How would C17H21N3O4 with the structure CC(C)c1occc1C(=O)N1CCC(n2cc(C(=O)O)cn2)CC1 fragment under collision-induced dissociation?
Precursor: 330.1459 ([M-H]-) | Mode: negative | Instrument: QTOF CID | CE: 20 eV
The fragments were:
67.030/0.04 [C3H3N2-] 135.045/0.04 [C8H7O2-] 190.123/0.03 [C12H16NO-] 218.119/0.08 [C13H16NO2-] 256.146/0.06 [C15H18N3O-] 258.161/0.07 [C15H20N3O-] 286.156/1.00 [C16H20N3O2-] 330.147/0.83 [C17H20N3O4-]
Ion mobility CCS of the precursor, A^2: 196.7
